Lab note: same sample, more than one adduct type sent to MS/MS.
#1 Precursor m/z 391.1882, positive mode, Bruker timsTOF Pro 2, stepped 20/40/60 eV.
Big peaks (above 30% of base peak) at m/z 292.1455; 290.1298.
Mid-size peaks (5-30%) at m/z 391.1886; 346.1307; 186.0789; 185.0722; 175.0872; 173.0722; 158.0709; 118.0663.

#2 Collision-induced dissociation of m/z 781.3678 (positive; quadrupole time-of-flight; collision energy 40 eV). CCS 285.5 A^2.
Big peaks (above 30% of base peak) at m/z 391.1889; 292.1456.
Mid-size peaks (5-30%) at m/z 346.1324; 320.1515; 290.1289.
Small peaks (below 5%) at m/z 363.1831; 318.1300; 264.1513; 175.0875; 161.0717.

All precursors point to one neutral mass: 390.1809 from 391.1882 as [M+H]+; 390.1803 from 781.3678 as [2M+H]+.
{"formula": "C21H22N6O2", "fragments": "from the [M+H]+ precursor, 346.1307 C19H16N5O2+, 290.1298 C18H16N3O+, 185.0722 C11H9N2O+, 175.0872 C10H11N2O+, 118.0663 C8H8N+", "smiles": "CCNC(=O)N1CCc2ccc(NC(=O)c3cn(-c4cccc(C)c4)nn3)cc21"}
